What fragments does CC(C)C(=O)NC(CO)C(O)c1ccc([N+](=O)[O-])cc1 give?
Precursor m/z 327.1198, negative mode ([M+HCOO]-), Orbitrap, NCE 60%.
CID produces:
41.998 (55) CNO-
44.998 (227)
45.993 (1000) NO2-
78.034 (35) C5H4N-
86.061 (146) C4H8NO-
118.042 (39)
121.029 (988) C7H5O2-
128.071 (68) C6H10NO2-
148.040 (97) C8H6NO2-
151.027 (259) C7H5NO3-
152.035 (79) C7H6NO3-
159.032 (66) C9H5NO2-
